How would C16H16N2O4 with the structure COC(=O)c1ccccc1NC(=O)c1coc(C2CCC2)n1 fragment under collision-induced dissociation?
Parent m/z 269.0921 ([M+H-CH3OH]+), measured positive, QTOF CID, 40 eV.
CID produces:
Peak m/z	relative abundance	ion
114.0346	0.08
130.0292	0.04	C8H4NO+
132.0453	0.06	C8H6NO+
142.0292	0.05
146.0243	0.05	C8H4NO2+
167.0602	0.03	C11H7N2+
195.0557	0.40	C12H7N2O+
213.0663	1.00	C12H9N2O2+
Collision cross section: 173.6
